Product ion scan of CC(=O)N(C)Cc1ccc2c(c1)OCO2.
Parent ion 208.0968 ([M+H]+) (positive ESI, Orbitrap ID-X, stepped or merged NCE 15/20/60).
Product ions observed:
44.049, 96; 51.023, 33; 77.038, 76; 79.054, 126; 86.060, 57; 95.049, 179; 105.033, 89; 135.044, 999
208.097, 33
